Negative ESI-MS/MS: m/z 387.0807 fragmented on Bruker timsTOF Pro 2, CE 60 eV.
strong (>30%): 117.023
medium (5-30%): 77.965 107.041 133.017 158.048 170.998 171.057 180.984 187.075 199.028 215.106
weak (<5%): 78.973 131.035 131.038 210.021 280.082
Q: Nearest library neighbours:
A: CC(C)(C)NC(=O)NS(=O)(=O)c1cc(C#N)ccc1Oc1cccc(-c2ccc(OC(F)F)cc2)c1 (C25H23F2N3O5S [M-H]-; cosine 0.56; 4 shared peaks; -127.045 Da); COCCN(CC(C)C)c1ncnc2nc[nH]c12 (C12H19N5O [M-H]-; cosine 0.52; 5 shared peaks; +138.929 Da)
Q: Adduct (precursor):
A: [M-H]-
Q: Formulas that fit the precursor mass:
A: C14H20N4O5S2 (+1.2 ppm), C11H21FN4O6S2 (-1.7 ppm), C14H18Cl2F4N4 (+9.0 ppm), C17H14F2N6OS (-9.8 ppm); 187 CHNOPSFCl formulas within 10 ppm
Q: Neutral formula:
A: C14H20N4O5S2
Q: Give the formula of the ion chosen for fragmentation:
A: C14H19N4O5S2-
Q: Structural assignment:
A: CCS(=O)(=O)c1ccc2oc(CN3CCN(S(N)(=O)=O)CC3)nc2c1
